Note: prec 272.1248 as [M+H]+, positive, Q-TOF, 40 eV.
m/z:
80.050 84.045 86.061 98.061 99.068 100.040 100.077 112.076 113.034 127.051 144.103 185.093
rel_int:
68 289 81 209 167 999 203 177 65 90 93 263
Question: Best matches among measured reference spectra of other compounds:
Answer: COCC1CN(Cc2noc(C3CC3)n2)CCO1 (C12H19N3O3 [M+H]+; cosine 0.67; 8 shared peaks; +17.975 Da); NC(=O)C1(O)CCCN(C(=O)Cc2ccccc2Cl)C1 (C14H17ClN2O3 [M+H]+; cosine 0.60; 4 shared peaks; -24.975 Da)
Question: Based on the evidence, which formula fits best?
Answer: C11H17N3O5
Question: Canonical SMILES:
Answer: n1(CC(=O)N2CC(OC)C(OC)C2)nc(C)oc1=O
